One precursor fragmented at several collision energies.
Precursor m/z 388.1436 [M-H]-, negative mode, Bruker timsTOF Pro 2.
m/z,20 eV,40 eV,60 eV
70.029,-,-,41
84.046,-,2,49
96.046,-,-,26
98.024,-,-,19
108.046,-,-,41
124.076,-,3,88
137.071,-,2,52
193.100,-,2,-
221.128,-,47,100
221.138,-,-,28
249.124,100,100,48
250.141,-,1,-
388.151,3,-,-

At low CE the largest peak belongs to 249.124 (C13H17N2O3-); by high CE, 221.128 (C12H17N2O2-) is largest.
FRAGMENTS: 249.124 C13H17N2O3-; 221.128 C12H17N2O2-; 137.071 C7H9N2O-; 124.076 C7H10NO-; 108.046 C6H6NO-; 98.024 C4H4NO2-; 96.046 C5H6NO-; 84.046 C4H6NO-
FORMULA: C20H24ClN3O3
SMILES: c1cc(Cl)cc(N2CC(C(=O)NC3CCN(C(=O)C4CC4)CC3)CC2=O)c1
